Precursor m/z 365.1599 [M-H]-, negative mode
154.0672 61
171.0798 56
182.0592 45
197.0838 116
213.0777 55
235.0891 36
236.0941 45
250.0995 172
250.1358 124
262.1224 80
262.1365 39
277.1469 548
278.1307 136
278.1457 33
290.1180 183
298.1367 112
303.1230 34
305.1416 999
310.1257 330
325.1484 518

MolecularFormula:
C18H21F3N4O
MS2 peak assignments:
325.1484 C18H18FN4O-, 310.1257 C17H15FN4O-, 305.1416 C18H17N4O-, 278.1307 C17H16N3O-, 250.0995 C15H12N3O-, 197.0838 C11H9N4-, 171.0798 C12H11O-, 154.0672 C8H9FNO-
What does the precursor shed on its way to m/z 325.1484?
F2H2
SMILES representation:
n1(C)cc(Nc2cccc(NC(=O)C3CCCCC3C(F)(F)F)c2)cn1
Give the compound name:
rac-(1R,2R)-N-{3-[(1-methyl-1H-pyrazol-4-yl)amino]phenyl}-2-(trifluoromethyl)cyclohexane-1-carboxamide
MS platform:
Bruker timsTOF Pro 2
Which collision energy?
40 eV
Collision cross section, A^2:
187.5
